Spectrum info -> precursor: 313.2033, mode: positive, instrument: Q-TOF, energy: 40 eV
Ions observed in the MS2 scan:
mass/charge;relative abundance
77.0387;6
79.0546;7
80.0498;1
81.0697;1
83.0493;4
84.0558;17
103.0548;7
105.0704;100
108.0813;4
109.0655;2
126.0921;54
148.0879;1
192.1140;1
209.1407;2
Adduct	[M+H]+
Formula	C18H24N4O
Groups	amide, secondary amine, benzene ring, piperidine, pyrazole
Smiles	CC(c1ccccc1)n1ccc(NC(=O)CC2CCCNC2)n1
Name	N-[1-(1-phenylethyl)-1H-pyrazol-3-yl]-2-(piperidin-3-yl)acetamide
